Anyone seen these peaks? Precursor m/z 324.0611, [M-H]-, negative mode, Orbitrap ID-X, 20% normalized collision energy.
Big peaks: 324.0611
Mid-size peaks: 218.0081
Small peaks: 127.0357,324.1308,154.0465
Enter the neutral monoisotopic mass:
325.0697
Empirical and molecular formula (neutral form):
C14H13F2N3O2S
Equivalents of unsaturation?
9
Structure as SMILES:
O=S(=O)(NC1CN(c2ccccn2)C1)c1cc(F)cc(F)c1
